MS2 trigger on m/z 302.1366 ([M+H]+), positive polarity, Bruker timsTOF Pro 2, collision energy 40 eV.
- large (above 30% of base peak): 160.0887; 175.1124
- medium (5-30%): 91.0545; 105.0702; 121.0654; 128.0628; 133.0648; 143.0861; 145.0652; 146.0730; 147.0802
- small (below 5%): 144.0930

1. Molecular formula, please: C15H18F3NO2
2. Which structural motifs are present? amide; methoxy; benzene ring; trifluoromethyl
3. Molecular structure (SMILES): COc1ccc2c(c1)CCCC2CNC(=O)CC(F)(F)F
